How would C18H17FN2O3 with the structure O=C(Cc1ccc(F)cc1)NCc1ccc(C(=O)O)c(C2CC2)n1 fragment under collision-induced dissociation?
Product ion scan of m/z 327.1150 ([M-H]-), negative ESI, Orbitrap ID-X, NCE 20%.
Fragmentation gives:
327.1148 24 = C18H16FN2O3-
283.1247 45 = C17H16FN2O-
263.1184 5 = C17H15N2O-
173.0714 32 = C10H9N2O-
153.0352 5
147.0923 3 = C9H11N2-
111.0247 3
109.0455 100 = C7H6F-
41.9981 2 = CNO-
